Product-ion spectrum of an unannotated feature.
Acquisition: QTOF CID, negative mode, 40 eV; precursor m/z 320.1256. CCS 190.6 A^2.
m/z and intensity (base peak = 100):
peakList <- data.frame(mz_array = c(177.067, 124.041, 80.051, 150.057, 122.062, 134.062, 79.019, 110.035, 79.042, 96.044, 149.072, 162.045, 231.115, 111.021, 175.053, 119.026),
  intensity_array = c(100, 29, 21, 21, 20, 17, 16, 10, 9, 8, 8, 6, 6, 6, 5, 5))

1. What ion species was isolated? [M-H]-
2. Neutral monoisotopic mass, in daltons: 321.1325
3. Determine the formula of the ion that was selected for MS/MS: C15H18N3O5-
4. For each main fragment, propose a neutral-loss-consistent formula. 177.067 C9H9N2O2-, 150.057 C8H8NO2-, 124.041 C6H6NO2-, 122.062 C7H8NO-, 80.051 C5H6N-
5. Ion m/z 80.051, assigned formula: C5H6N-
6. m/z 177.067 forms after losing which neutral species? C6H9NO3
7. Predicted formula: C15H19N3O5
8. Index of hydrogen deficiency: 8
9. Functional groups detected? carboxylic acid; amide; furan
10. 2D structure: Cc1cc(C(=O)NC(C)c2nc(C(C)(C)C)no2)oc1C(=O)O
